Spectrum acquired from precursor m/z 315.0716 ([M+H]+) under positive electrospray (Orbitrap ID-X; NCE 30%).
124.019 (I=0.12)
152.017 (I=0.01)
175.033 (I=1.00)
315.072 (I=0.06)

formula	C15H11FN4OS
smiles	O=C(NCc1nccnc1-c1ccsc1)c1cncc(F)c1
